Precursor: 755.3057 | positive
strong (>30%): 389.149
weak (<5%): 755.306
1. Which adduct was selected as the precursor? [2M+Na]+
2. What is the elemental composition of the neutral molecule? C21H22N2O4
3. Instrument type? Bruker timsTOF Pro 2
4. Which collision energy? 20/40/60 eV combined
5. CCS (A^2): 266.0
